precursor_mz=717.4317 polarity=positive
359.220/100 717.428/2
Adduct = [2M+H]+
Formula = C18H26N6O2
Precursor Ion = C36H53N12O4+
Instrument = Bruker timsTOF Pro 2
Collision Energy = 20 eV
Ccs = 253.6
